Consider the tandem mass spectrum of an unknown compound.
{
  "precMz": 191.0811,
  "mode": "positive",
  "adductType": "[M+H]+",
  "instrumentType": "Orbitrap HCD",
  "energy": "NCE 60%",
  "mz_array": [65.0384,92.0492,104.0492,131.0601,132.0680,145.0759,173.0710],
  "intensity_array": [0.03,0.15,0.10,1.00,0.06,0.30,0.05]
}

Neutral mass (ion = [M+H]+): 191.0811 - 1.0073 = 190.0738 Da.
The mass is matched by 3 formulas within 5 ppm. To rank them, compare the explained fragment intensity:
C10H10N2O2 -2.1 ppm, 100%
C5H11ClN6 +2.4 ppm, 2%
C5H10F4N2O +4.7 ppm, 0%
Fragment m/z 131.0601 (C8H7N2+) is derivable from C10H10N2O2 only; C5H11ClN6 lacks the atoms for it.
Highest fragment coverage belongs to C10H10N2O2, which deviates by -2.1 ppm and has RDBE 7.
What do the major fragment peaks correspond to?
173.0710 C10H9N2O+, loss of water (H2O)
145.0759 C9H9N2+, loss of formic acid (or H2O + CO) (CH2O2)
132.0680 C8H8N2+, loss of C2H3O2
131.0601 C8H7N2+, loss of acetic acid (C2H4O2)
Pretty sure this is Procodazole, C10H10N2O2, SMILES O=C(O)CCc1nc2ccccc2[nH]1.
Which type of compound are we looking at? Organoheterocyclic compounds / Benzimidazoles
